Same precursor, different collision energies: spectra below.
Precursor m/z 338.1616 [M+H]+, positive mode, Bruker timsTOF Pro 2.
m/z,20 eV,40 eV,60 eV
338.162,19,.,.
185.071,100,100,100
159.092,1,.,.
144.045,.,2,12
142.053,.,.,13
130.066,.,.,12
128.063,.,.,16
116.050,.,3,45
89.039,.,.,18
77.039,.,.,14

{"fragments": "185.071 C11H9N2O+, 142.053 C9H6N2+, 77.039 C6H5+", "formula": "C18H19N5O2", "name": "N-[(1S,2R,3R)-3-hydroxy-2-(1H-pyrazol-1-yl)cyclobutyl]-3-methyl-1-phenyl-1H-pyrazole-4-carboxamide", "smiles": "n1cccn1C1C(O)CC1NC(=O)c1cn(-c2ccccc2)nc1C"}
